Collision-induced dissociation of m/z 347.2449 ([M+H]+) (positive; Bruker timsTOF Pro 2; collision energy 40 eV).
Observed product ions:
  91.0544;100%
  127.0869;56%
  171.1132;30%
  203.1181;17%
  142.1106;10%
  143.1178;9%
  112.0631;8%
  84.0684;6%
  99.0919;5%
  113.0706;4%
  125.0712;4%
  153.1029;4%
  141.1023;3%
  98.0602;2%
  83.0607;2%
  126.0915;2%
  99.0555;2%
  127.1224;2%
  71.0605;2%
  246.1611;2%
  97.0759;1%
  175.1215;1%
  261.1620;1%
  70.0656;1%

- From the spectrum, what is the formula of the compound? C19H30N4O2
- Tentative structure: O=C(N1CCN(CCCO)CC1)N1CCN(Cc2ccccc2)CC1
